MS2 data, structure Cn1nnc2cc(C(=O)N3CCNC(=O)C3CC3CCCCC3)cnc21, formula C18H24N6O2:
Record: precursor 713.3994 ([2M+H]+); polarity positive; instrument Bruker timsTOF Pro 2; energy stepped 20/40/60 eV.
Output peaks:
126.128;2 C8H16N+
133.040;2 C7H5N2O+
176.083;7
204.089;22 C9H10N5O+
329.209;40 C17H25N6O+
357.204;100 C18H25N6O2+
